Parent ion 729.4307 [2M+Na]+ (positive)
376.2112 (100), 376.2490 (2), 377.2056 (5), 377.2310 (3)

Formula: C20H27N5O
Fragments: 376.2112 C20H27N5NaO+
Instrument: Bruker timsTOF Pro 2
Collision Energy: 40 eV
Ccs: 272.3
